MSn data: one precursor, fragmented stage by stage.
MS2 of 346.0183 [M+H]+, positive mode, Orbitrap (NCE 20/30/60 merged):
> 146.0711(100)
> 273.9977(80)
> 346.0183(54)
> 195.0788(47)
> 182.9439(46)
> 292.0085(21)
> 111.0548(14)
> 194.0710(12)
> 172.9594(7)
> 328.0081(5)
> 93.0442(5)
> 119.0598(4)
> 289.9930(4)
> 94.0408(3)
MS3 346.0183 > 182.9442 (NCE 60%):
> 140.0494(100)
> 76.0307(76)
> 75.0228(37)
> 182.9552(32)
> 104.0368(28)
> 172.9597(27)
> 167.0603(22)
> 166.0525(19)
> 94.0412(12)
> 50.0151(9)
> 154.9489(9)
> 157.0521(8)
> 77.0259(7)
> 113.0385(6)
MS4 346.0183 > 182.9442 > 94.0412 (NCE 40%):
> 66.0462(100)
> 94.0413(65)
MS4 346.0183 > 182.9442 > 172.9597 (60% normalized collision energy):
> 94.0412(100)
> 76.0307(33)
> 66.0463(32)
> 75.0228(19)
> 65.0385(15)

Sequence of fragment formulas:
C15H13BrN3O2+ -(C8H9N3O)-> C7H4BrO+
1. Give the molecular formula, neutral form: C15H12BrN3O2
2. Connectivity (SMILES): O=C1CCN(C(=O)c2ccc(Br)cc2)c2cnccc2N1
